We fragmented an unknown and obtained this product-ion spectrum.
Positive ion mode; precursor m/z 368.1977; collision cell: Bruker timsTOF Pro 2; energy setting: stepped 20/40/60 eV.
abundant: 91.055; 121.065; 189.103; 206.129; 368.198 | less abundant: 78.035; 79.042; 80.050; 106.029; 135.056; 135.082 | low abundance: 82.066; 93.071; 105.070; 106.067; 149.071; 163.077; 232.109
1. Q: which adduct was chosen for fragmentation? [M+H]+
2. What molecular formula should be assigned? C21H25N3O3
3. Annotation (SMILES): C(Cc1ccccc1OC)C(=O)NC1CCN(C(=O)c2ccncc2)CC1
